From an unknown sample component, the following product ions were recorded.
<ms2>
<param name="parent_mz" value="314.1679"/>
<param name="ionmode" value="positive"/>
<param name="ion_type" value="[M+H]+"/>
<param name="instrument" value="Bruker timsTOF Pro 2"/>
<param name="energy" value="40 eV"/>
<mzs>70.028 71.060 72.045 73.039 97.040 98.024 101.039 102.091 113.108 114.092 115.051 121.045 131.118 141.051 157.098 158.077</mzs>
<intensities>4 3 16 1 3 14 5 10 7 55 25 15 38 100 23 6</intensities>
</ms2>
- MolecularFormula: C15H21F2N3O2
- Structural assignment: CC(C)NC(=O)CCNC(=O)NCCc1ccc(F)cc1F
